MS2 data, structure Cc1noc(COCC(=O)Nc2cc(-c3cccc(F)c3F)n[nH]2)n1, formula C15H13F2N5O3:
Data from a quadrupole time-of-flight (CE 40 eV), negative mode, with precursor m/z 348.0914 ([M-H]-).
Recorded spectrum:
abundant, > 30 %:
194.054 [C9H6F2N3-]
less abundant, 5–30 %:
206.053 [C10H6F2N3-]
low abundance, ≤ 5 %:
204.038 [C10H4F2N3-]	220.032
Collision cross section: 196.4
